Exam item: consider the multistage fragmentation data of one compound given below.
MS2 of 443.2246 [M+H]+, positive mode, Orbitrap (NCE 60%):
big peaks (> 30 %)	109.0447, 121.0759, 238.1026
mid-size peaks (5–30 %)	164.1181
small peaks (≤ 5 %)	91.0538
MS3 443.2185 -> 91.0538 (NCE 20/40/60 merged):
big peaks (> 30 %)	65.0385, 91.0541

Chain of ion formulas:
C27H28FN4O+ -(C20H21FN4O)-> C7H7+
formula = C27H27FN4O
smiles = O=C(CCc1cn(Cc2ccccc2F)c2ccccc12)N1CCN(c2ccccn2)CC1
name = 3-{1-[(2-FLUOROPHENYL)METHYL]-1H-INDOL-3-YL}-1-[4-(PYRIDIN-2-YL)PIPERAZIN-1-YL]PROPAN-1-ONE
